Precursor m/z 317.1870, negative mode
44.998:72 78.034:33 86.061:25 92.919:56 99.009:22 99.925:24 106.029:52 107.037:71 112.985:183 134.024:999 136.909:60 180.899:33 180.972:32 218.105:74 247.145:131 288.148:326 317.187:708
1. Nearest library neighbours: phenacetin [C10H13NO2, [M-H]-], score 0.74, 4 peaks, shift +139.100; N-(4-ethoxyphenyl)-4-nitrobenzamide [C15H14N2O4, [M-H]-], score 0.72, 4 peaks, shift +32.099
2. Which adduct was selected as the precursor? [M-H]-
3. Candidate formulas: C18H26N2O3 (-0.2 ppm), C8H24F2N8O3 (+1.0 ppm), C13H27ClN6O (+2.5 ppm), C13H26F4N2O2 (+3.9 ppm); 9 CHNOPSFCl formulas within 5 ppm
4. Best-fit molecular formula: C18H26N2O3
5. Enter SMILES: CCCC(=O)N1CCC(C(=O)Nc2ccc(OCC)cc2)CC1
6. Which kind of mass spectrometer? Orbitrap ID-X
7. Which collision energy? merged NCE 20/30/45/60
